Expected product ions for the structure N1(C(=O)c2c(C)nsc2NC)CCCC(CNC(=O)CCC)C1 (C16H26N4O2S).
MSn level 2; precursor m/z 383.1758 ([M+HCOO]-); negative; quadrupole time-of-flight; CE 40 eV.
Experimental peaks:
large (above 30% of base peak) at m/z 250.1006, 267.1282, 337.1708.
medium (5-30%) at m/z 86.0599, 112.0097, 127.0340, 183.1490.
small (below 5%) at m/z 175.0891, 194.1302.
CCS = 189.4
